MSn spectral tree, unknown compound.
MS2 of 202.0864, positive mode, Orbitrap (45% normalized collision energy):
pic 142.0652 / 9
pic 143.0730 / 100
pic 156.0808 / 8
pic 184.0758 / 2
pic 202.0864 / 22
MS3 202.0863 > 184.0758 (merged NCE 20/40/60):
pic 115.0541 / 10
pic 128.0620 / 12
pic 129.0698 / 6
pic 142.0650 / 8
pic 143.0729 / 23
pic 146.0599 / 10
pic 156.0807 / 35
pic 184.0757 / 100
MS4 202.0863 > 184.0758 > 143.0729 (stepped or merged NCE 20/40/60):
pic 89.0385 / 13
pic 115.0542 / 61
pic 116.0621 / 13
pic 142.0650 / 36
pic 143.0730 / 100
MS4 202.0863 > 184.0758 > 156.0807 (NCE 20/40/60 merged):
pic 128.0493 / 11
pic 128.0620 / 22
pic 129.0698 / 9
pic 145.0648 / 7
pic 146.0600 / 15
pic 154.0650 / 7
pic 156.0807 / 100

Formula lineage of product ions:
C12H12NO2+ -(H2O)-> C12H10NO+ -(C2HO)-> C10H9N+
C12H12NO2+ -(H2O)-> C12H10NO+ -(CO)-> C11H10N+
- Determine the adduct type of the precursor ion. [M+H]+
- Neutral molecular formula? C12H11NO2
- What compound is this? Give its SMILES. O=C(O)CCc1cncc2ccccc12
- Name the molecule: 3-(isoquinolin-4-yl)propanoic acid
